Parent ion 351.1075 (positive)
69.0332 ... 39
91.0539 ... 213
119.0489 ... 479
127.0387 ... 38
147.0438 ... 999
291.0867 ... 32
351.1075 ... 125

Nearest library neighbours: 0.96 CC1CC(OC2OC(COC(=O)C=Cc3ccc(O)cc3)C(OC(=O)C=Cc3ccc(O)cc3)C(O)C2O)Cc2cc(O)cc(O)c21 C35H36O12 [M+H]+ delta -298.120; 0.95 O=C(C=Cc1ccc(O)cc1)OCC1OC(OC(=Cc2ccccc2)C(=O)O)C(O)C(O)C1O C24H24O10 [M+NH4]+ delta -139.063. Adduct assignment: [M+H-H2O]+. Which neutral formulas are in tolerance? C17H20O9 (+0.2 ppm), C8H17ClF4N8O2 (+2.4 ppm), C10H17F5N4O5 (-3.0 ppm); 65 CHNOPSFCl formulas within 5 ppm. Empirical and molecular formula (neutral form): C17H20O9. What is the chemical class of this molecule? Cinnamic acids and derivatives / Hydroxycinnamic acids and derivatives. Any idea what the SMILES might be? CC(=O)OC1C(O)C(CO)OC(O)C1OC(=O)C=Cc1ccc(O)cc1. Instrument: Orbitrap ID-X. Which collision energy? stepped or merged NCE 15/20/30/60.
